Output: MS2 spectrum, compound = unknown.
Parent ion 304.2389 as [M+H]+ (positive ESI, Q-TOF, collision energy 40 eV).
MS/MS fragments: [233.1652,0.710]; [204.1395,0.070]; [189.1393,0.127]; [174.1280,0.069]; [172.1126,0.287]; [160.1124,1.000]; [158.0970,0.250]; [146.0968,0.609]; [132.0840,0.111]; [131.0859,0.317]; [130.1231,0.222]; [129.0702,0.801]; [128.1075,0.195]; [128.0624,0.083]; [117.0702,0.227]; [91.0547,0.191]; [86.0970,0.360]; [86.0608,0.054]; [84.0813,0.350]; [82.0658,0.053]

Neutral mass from [M+H]+: 304.2389 - 1.0073 = 303.2316 Da.
The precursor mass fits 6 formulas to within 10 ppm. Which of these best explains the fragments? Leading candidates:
C18H29N3O +1.9 ppm, 98%
C16H34NO2P -3.6 ppm, 22%
C11H26FN9 +6.9 ppm, 22%
C18H29N3O accounts for m/z 204.1395 as C13H18NO+, something the runner-up C11H26FN9 cannot do.
Note: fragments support C18H29N3O best. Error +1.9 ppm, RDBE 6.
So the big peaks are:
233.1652 C14H21N2O+, loss of C4H9N
172.1126 C12H14N+, loss of C6H16N2O
160.1124 C11H14N+, loss of C7H16N2O
158.0970 C11H12N+, loss of C7H18N2O
146.0968 C10H12N+, loss of C8H18N2O
131.0859 C10H11+, loss of C8H19N3O
129.0702 C10H9+, loss of C8H21N3O
86.0970 C5H12N+, loss of C13H18N2O
84.0813 C5H10N+, loss of C13H20N2O
So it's CN(CC(O)CN1CC(CN)C(c2ccccc2)C1)C1CC1, which fits C18H29N3O.
